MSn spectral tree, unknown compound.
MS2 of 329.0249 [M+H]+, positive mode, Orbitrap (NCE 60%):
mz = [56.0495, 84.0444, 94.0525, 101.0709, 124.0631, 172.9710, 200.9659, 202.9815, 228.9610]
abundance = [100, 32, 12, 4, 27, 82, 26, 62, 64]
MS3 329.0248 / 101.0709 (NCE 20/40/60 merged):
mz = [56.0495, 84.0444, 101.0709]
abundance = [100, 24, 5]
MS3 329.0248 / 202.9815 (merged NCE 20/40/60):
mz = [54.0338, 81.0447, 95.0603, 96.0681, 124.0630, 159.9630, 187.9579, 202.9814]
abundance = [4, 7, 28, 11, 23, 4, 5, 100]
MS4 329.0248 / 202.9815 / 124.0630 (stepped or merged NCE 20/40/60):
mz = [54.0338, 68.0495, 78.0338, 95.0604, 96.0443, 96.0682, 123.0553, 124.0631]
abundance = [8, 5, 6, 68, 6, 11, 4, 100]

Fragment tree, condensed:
C11H14BrN4O3+, minus C7H5BrN2O2 gives C4H9N2O+
C11H14BrN4O3+, minus C5H6N2O2 gives C6H8BrN2O+, minus Br gives C6H8N2O+
1. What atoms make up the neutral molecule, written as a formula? C11H13BrN4O3
2. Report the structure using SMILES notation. Cn1cc(Br)cc(NC(=O)NC2(C(N)=O)CC2)c1=O
